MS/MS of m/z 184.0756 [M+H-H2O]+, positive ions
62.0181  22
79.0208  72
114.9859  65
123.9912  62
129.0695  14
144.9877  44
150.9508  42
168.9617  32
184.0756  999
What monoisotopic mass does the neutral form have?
201.0790
Formulas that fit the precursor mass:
C12H11NO2 (-0.4 ppm), C7H12ClN5 (+3.8 ppm), C5H11N7S (-3.9 ppm); 4 CHNOPSFCl formulas within 5 ppm
Neutral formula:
C12H11NO2
Structure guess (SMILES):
Cn1ccc(C(=O)O)c1-c1ccccc1
Instrument:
Orbitrap ID-X
Energy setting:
NCE 20%
